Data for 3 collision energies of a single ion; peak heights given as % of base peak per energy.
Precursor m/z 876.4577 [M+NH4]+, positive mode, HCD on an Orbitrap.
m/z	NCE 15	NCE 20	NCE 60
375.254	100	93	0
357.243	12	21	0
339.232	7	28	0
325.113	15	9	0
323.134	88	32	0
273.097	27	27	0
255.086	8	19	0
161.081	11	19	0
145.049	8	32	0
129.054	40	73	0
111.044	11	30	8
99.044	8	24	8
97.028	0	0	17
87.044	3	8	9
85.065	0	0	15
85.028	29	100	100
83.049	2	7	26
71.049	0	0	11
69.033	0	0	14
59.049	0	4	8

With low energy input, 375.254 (C23H35O4+) is the prominent product ion; with high energy input, 85.028 (C4H5O2+) is.
{"fragments": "375.254 C23H35O4+; 357.243 C23H33O3+; 339.232 C23H31O2+; 325.113 C12H21O10+; 323.134 C13H23O9+; 273.097 C12H17O7+; 255.086 C12H15O6+; 161.081 C7H13O4+", "formula": "C42H66O18", "class": "Steroids and steroid derivatives / Steroid lactones", "name": "Thevetin B", "smiles": "COC1C(O)C(OC2CCC3(C)C(CCC4C3CCC3(C)C(C5=CC(=O)OC5)CCC43O)C2)OC(C)C1OC1OC(COC2OC(CO)C(O)C(O)C2O)C(O)C(O)C1O", "main_genus": "Thevetia"}
